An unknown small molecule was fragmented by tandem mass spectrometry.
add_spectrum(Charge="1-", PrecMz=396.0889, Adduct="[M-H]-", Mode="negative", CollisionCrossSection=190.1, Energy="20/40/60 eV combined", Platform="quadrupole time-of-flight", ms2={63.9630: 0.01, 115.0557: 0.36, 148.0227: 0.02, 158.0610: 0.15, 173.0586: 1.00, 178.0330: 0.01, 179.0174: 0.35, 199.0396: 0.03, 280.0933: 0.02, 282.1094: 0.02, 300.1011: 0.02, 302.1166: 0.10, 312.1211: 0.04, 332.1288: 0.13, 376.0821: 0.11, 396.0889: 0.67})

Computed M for [M-H]-: 396.0889 + 1.0073 = 397.0962
173 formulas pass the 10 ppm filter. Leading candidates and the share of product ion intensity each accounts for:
C19H18F3NO3S +0.6 ppm, 100%
C10H21ClN9O2PS -0.8 ppm, 95%
C17H15N7O3S +1.2 ppm, 95%
C13H20FN3O8S +1.7 ppm, 100%
C14H16FN7O4S -1.7 ppm, 100%
Fragment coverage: C19H18F3NO3S equals C13H20FN3O8S. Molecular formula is C19H18F3NO3S (+0.6 ppm, RDBE 10).
Working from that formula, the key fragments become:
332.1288 C19H17F3NO-, loss of sulfur dioxide (O2S)
179.0174 C9H7O2S-, loss of C10H10F3NO
173.0586 C9H8F3-, loss of C10H9NO3S
158.0610 C10H8NO-, loss of C9H9F3O2S
115.0557 C9H7-, loss of C10H10F3NO3S
The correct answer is N-(2,2-dioxo-3,4-dihydro-1H-2lambda6-benzothiopyran-4-yl)-2-[3-(2,2,2-trifluoroethyl)phenyl]acetamide, C19H18F3NO3S, SMILES c12ccccc1C(NC(=O)Cc1cccc(CC(F)(F)F)c1)CS(=O)(=O)C2.
